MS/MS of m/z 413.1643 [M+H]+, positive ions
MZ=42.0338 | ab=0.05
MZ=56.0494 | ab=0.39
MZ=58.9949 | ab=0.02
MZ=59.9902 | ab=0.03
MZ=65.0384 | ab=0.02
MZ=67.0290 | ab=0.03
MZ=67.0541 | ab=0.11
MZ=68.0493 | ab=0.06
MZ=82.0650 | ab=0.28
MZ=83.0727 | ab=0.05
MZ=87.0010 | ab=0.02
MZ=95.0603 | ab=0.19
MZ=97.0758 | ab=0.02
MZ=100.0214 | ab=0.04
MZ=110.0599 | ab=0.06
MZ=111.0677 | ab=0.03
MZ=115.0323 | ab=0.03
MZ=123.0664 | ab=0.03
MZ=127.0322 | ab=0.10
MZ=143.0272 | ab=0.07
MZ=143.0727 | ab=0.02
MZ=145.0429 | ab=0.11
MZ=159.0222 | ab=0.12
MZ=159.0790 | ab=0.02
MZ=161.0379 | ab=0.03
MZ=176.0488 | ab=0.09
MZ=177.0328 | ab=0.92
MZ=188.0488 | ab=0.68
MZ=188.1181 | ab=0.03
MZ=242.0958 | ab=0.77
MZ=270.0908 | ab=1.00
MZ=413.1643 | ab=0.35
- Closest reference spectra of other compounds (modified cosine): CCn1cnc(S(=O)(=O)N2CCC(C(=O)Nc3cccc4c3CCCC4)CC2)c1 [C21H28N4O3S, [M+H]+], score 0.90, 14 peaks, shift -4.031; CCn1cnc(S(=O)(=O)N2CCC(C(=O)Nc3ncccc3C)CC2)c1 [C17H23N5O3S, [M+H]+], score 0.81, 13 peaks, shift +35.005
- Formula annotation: C21H24N4O3S
- Fragment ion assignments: 270.0908 C11H16N3O3S+; 242.0958 C10H16N3O2S+; 188.0488 C6H10N3O2S+; 82.0650 C5H8N+; 56.0494 C3H6N+
- Loss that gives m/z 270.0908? C10H9N
- Name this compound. 1-[(1-ETHYL-1H-IMIDAZOL-4-YL)SULFONYL]-N-(NAPHTHALEN-1-YL)PIPERIDINE-4-CARBOXAMIDE
- Please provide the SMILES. CCn1cnc(S(=O)(=O)N2CCC(C(=O)Nc3cccc4ccccc34)CC2)c1
- Instrument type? Orbitrap ID-X, MSn scans merged into one pseudo-MS2
- Which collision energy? merged NCE 20/30/40/60
